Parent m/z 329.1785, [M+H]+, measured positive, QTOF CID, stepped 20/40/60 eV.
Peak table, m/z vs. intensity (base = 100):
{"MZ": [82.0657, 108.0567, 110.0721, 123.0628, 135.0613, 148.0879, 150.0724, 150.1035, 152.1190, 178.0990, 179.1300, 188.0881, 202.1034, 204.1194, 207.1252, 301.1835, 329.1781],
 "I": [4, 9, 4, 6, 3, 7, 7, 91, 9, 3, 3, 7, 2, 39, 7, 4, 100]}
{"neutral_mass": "328.1699", "precursor_ion": "C18H22FN4O+", "fragments": "207.1252 C10H15N4O+, 204.1194 C13H15FN+, 188.0881 C12H11FN+, 150.0724 C9H9FN+, 123.0628 C8H8F+", "formula": "C18H21FN4O", "rdbe": "10", "groups": "lactam, tertiary amine, benzene ring, pyrazole, aryl fluoride", "smiles": "Cn1cc(N2CCCC(N3CCc4cc(F)ccc4C3)C2=O)cn1"}
